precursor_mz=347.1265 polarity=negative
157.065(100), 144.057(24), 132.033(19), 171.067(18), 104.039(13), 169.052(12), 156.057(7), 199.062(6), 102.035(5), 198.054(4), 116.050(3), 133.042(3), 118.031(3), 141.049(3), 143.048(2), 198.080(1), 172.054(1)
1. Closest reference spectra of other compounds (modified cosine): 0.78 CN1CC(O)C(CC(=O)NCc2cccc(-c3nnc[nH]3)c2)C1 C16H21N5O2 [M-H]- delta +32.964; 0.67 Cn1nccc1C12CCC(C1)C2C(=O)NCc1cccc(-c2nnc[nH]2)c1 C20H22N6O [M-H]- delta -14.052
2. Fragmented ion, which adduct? [M-H]-
3. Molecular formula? C18H16N6O2
4. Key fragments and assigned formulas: 171.067 C9H7N4-, 156.057 C9H6N3-, 144.057 C8H6N3-, 133.042 C7H5N2O-, 102.035 C7H4N-
5. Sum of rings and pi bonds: 14
6. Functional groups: methoxy; benzene ring
7. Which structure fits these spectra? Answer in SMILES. COc1cccc(-c2noc(NCc3cccc(-c4nnc[nH]4)c3)n2)c1
8. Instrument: Bruker timsTOF Pro 2
9. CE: 60 eV
10. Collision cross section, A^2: 186.6
